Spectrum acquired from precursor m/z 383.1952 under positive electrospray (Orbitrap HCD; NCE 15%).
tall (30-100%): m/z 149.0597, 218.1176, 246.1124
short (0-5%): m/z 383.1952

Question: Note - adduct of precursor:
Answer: [M+H]+
Question: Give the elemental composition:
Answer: C22H26N2O4
Question: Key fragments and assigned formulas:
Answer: 246.1124 C14H16NO3+, 218.1176 C13H16NO2+, 149.0597 C9H9O2+
Question: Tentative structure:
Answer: CCOc1ccccc1C(=O)N1CCCC1C(=O)NCCc1ccc(O)cc1
